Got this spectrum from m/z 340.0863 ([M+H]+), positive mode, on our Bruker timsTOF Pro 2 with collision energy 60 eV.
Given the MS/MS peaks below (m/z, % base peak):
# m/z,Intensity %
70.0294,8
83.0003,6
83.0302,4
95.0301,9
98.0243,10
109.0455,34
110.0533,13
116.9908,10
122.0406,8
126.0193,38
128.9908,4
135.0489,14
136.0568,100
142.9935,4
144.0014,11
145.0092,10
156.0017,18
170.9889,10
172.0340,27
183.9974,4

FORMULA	C15H15ClFN3O3
SMILES	COc1cc(C(=O)N2CCN(c3ccc(F)cc3Cl)CC2)on1
